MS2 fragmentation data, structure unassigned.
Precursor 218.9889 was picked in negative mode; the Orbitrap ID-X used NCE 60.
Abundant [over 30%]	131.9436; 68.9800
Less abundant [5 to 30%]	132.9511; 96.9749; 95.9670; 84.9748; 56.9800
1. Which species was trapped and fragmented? [M-H]-
2. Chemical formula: C8H9ClO3S
3. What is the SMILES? OC(=O)c1cc(OC(C)C)c(Cl)s1
